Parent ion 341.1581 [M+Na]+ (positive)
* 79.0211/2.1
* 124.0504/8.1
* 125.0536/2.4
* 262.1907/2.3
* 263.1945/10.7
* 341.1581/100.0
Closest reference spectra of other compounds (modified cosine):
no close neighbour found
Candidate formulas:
C13H26ClF3N2O (+1.0 ppm), C16H22N4O3 (-1.0 ppm), C11H22F4N4O2 (+3.1 ppm), C16H25ClF2N2 (+4.5 ppm), C13H23FN4O4 (-4.6 ppm); 15 CHNOPSFCl formulas within 5 ppm
What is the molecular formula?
C16H22N4O3
Key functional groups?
amide, methoxy, piperidine, pyrrolidine, pyrimidine
Molecular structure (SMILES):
COc1cc(C(=O)N2CCCC(C(=O)N3CCCC3)C2)ncn1
Instrument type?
Orbitrap ID-X
Which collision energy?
NCE 20
